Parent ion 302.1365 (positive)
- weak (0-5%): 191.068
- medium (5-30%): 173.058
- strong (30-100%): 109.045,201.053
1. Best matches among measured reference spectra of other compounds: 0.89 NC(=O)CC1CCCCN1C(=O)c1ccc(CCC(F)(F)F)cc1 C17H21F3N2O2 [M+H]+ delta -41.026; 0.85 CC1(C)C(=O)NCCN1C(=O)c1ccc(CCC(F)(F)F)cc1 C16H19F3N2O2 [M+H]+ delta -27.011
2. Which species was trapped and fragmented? [M+H]+
3. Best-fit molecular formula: C15H18F3NO2
4. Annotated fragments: 201.053 C10H8F3O+, 173.058 C9H8F3+
5. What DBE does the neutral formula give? 6
6. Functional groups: amide; alcohol; benzene ring; pyrrolidine; trifluoromethyl
7. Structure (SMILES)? O=C(c1ccc(CCC(F)(F)F)cc1)N1CCC(CO)C1
8. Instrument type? Bruker timsTOF Pro 2
9. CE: 40 eV
10. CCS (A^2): 169.6
